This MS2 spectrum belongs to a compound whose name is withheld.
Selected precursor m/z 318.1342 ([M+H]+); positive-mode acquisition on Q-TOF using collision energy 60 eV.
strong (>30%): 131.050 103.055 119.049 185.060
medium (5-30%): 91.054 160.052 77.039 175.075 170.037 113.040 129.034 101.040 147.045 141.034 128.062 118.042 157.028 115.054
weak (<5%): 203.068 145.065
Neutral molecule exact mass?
317.1263
Formula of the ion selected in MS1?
C17H20NO5+
Motif-indicating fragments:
91.054 = benzyl/tropylium; 77.039 = phenyl
Predicted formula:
C17H19NO5
Can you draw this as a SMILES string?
O=C(O)C1CCCN1C(=O)C1CC1c1ccc2c(c1)OCCO2
